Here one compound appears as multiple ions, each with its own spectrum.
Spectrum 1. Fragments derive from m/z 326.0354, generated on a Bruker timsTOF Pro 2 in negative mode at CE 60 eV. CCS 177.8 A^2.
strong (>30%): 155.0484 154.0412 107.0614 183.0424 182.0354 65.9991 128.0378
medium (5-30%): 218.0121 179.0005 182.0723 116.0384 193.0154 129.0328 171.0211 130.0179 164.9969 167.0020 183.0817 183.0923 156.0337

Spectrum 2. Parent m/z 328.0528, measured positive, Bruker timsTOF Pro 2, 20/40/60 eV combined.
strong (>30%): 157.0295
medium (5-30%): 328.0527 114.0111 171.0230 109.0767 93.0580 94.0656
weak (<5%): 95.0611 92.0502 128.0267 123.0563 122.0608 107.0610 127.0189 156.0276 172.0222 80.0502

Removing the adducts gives 327.0427 from 326.0354 as [M-H]-, 327.0455 from 328.0528 as [M+H]+.
1. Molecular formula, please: C13H14ClN3O3S
2. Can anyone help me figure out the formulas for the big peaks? from the [M+H]+ precursor, 171.0230 C6H7N2O2S+, 114.0111 C5H5ClN+, 109.0767 C6H9N2+, 94.0656 C6H8N+, 93.0580 C6H7N+
3. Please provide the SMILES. O=S(=O)(Nc1ccc(Cl)c(OC)c1)c1cnc2n1CCC2
